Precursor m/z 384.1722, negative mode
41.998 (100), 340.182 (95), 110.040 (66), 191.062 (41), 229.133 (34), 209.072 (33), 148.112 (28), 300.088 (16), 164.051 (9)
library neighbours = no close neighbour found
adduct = [M-H]-
candidate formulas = C21H24FN3O3 (-1.8 ppm), C14H21F2N9O2 (+2.2 ppm), C14H24FN9OS (-3.6 ppm), C15H30Cl2FN5O (-4.3 ppm); 38 CHNOPSFCl formulas within 5 ppm
formula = C21H24FN3O3
fragments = 340.182 C20H23FN3O-, 229.133 C14H17N2O-, 164.051 C9H7FNO-, 148.112 C10H14N-, 110.040 C6H5FN-, 41.998 CNO-
diagnostic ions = 41.998 = cyanate
rdbe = 11
smiles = CC(C)(C)c1ccc(NC(=O)NCC2CN(c3ccc(F)cc3)C(=O)O2)cc1
instrument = Orbitrap ID-X
collision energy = NCE 20%
